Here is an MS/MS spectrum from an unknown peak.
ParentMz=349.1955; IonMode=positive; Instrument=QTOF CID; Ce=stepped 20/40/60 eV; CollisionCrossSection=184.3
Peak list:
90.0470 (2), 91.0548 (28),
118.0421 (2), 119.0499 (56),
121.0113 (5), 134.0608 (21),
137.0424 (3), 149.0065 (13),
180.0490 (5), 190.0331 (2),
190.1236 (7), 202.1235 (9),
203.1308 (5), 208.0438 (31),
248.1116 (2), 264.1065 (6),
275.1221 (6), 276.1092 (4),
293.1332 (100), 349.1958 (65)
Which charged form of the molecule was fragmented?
[M+H]+
Formula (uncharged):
C19H28N2O2S
What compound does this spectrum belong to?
N-tert-butyl-2-({[3-(piperidine-1-carbonyl)phenyl]methyl}sulfanyl)acetamide
Which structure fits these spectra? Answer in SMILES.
CC(C)(C)NC(=O)CSCc1cccc(C(=O)N2CCCCC2)c1
